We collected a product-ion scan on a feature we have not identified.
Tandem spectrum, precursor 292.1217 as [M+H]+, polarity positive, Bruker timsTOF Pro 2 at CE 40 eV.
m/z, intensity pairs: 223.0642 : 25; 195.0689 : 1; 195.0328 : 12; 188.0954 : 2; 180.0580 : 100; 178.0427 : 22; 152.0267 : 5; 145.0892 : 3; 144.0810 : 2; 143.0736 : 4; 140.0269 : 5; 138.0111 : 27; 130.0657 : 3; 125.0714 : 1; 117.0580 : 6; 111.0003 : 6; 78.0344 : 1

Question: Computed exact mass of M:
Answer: 291.1138
Question: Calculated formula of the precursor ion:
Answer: C15H19ClN3O+
Question: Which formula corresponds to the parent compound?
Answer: C15H18ClN3O
Question: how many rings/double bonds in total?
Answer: 8
Question: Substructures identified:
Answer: aniline nitrogen, urea, benzene ring, pyrrolidine, aryl chloride
Question: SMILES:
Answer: C1CC(NC(=O)N2CC(=C)C2)CN1c1ccc(Cl)cc1
